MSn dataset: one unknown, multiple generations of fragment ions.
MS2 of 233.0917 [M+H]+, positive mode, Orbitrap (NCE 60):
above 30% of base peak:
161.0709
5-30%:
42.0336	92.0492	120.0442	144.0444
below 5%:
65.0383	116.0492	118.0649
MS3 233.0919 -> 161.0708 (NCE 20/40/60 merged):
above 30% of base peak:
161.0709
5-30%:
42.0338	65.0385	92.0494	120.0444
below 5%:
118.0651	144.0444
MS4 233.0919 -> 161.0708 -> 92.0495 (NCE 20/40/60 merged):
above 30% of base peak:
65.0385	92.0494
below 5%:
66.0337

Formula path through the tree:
C12H13N2O3+ -(C3H4O2)-> C9H9N2O+
FORMULA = C12H12N2O3
NAME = 2-(2-methyl-4-oxoquinazolin-3(4H)-yl)propanoic acid
SMILES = Cc1nc2ccccc2c(=O)n1C(C)C(=O)O
